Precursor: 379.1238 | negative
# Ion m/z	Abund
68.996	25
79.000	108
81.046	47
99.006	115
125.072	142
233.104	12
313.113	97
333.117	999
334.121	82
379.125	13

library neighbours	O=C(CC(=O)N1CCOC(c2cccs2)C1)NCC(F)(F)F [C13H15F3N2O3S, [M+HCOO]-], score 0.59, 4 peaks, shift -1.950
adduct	[M+HCOO]-
neutral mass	334.1253
formula	C13H17F3N4O3
fragments	333.117 C13H16F3N4O3-, 125.072 C6H9N2O-, 99.006 C2H2F3O-, 81.046 C4H5N2-, 79.000 C2HF2O-
neutral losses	CH2O2 (formic acid from the adduct) to 333.117
groups	amide, carbamate, piperidine, pyrazole, trifluoromethyl
smiles	Cn1cc(C(=O)NC2CCN(C(=O)OCC(F)(F)F)CC2)cn1
instrument	Bruker timsTOF Pro 2
collision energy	stepped 20/40/60 eV
ccs	187.2
